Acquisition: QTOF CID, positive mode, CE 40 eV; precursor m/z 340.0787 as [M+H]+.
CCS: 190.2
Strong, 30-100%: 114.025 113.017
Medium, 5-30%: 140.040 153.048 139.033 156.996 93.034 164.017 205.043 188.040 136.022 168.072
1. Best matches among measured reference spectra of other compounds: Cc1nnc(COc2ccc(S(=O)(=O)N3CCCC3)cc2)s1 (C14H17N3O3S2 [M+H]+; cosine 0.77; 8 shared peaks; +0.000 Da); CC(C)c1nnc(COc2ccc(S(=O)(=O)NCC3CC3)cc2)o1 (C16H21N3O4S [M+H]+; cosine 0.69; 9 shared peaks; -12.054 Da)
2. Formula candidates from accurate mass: C8H16F3N3O6S (+0.7 ppm), C14H17N3O3S2 (+0.9 ppm), C16H12F3NO4 (-1.2 ppm), C13H13N3O8 (+3.4 ppm); 92 CHNOPSFCl formulas within 10 ppm
3. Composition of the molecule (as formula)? C14H17N3O3S2
4. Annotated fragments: 164.017 C8H6NOS+; 156.996 C6H5O3S+; 114.025 C4H6N2S+; 113.017 C4H5N2S+; 93.034 C6H5O+
5. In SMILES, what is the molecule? Cc1nnc(COc2ccc(S(=O)(=O)NCC3CC3)cc2)s1
6. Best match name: N-(cyclopropylmethyl)-4-[(5-methyl-1,3,4-thiadiazol-2-yl)methoxy]benzene-1-sulfonamide
